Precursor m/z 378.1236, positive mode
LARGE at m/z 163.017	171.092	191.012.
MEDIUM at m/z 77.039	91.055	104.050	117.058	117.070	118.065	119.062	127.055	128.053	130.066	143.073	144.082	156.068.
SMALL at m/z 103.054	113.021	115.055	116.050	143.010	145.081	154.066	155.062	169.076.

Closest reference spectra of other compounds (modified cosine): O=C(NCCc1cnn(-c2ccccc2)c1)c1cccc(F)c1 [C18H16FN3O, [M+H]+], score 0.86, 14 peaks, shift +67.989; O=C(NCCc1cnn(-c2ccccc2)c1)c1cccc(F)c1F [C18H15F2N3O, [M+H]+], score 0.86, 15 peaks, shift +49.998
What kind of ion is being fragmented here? [M+H]+
Candidate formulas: C19H15F4N3O (+3.2 ppm), C10H20N9O3PS (+4.2 ppm), C15H30Cl2FNS2 (-4.6 ppm), C16H22ClF2N3OS (+6.1 ppm); 116 CHNOPSFCl formulas within 10 ppm
Neutral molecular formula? C19H15F4N3O
Do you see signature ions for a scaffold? 77.039 = phenyl
Deduced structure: O=C(NCCc1ccn(-c2ccccc2)n1)c1cccc(C(F)(F)F)c1F
What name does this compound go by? 2-fluoro-N-[2-(1-phenyl-1H-pyrazol-3-yl)ethyl]-3-(trifluoromethyl)benzamide
MS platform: Bruker timsTOF Pro 2
CE: 60 eV
Collision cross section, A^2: 183.9
